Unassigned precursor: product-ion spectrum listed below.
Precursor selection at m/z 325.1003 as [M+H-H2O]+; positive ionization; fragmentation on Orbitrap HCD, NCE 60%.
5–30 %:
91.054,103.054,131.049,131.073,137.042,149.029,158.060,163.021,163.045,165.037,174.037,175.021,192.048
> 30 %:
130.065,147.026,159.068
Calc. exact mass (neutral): 342.1038
Give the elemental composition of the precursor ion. C18H17N2O2S+
The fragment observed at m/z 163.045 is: C9H9NS+
MolecularFormula: C18H18N2O3S
Detected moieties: alcohol, urea, benzene ring, furan, thiophene
Report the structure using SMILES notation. Cc1ccccc1NC(=O)NCC(O)c1ccc(-c2ccco2)s1
